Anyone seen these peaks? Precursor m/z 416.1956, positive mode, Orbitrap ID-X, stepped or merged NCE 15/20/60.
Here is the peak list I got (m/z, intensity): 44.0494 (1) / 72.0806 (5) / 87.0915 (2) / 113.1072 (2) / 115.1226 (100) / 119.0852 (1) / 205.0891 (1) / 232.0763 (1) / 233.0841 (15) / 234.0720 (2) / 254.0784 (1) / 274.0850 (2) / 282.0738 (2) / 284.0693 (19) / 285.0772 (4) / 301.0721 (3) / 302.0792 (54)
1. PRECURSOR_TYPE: [M+H]+
2. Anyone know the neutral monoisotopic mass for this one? 415.1871
3. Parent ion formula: C23H25F3N3O+
4. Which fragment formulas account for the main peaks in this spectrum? 302.0792 C17H11F3NO+; 285.0772 C17H10F3N+; 284.0693 C17H9F3N+; 233.0841 C16H11NO+; 72.0806 C4H10N+
5. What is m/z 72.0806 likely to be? C4H10N+
6. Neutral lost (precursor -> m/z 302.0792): C6H14N2
7. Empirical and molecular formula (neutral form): C23H24F3N3O
8. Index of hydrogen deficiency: 12
9. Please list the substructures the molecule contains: phenol; tertiary amine; benzene ring; pyridine; piperazine; trifluoromethyl
10. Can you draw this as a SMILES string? CCN1CCN(C(c2ccc(C(F)(F)F)cc2)c2ccc3cccnc3c2O)CC1
